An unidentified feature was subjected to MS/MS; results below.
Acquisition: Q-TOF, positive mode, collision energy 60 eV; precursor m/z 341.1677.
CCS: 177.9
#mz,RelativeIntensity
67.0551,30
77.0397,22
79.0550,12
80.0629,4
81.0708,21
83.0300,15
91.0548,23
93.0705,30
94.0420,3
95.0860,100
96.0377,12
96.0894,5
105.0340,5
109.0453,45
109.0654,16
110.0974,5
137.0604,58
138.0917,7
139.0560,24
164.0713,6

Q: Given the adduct [M+H]+, what is the neutral mass? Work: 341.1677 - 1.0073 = 340.1604 Da.
Formula: C17H22F2N2O3, +1.7 ppm, RDBE 7 (one of 45 candidates at 10 ppm).
Fragment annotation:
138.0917 C8H12NO+, loss of C9H11F2NO2
110.0974 C7H12N+, loss of C10H11F2NO3
109.0453 C7H6F+, loss of C10H17FN2O3
105.0340 C7H5O+, loss of C10H18F2N2O2
95.0860 C7H11+, loss of C10H12F2N2O3
81.0708 C6H9+, loss of C11H14F2N2O3
80.0629 C6H8+, loss of C11H15F2N2O3
67.0551 C5H7+, loss of C12H16F2N2O3
Cleavage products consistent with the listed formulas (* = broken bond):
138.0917 *C(=O)N1CCC2CCCC21
110.0974 *N1CCC2CCCC21
105.0340 *c1ccc(OC)cc1*
95.0860 *CCC1CCCC1*
This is rac-(3aR,6aR)-N-{[2-(difluoromethoxy)-5-methoxyphenyl]methyl}-octahydrocyclopenta[b]pyrrole-1-carboxamide (C17H22F2N2O3): COc1ccc(OC(F)F)c(CNC(=O)N2CCC3CCCC32)c1
